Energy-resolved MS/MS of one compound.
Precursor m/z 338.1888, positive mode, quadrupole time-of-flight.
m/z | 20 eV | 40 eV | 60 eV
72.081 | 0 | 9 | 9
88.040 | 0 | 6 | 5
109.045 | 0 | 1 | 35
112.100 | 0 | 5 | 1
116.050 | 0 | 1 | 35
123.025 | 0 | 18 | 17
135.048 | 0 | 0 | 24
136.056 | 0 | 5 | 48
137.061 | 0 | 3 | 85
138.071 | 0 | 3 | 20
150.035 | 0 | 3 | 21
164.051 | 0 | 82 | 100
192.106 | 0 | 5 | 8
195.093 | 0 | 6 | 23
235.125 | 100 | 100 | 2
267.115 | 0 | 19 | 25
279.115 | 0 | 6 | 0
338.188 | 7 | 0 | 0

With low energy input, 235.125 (C13H16FN2O+) is the prominent product ion; with high energy input, 164.051 (C9H7FNO+) is.
Adduct	[M+H]+
Fragments	267.115 C13H16FN2O3+, 235.125 C13H16FN2O+, 195.093 C10H12FN2O+, 164.051 C9H7FNO+, 150.035 C8H5FNO+, 138.071 C8H9FN+, 136.056 C8H7FN+, 135.048 C8H6FN+
Formula	C17H24FN3O3
Smiles	CCN1CCN(c2ccc(C(=O)N(C)CCC(=O)O)cc2F)CC1
